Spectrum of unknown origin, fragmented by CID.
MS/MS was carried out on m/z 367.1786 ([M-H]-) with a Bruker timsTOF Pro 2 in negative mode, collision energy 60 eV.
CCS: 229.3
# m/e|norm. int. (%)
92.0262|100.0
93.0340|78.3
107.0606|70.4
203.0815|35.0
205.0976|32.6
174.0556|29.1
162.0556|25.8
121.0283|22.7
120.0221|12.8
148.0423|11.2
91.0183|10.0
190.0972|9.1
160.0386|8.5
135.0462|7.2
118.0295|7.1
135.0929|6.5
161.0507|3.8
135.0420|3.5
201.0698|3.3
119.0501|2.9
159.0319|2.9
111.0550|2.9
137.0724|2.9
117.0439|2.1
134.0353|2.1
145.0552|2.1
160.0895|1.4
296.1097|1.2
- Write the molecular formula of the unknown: C20H24N4O3
- SMILES: Cc1ncc(C(=O)N2CCN(C(=O)c3ccc(O)cc3)CC2)c(C(C)C)n1
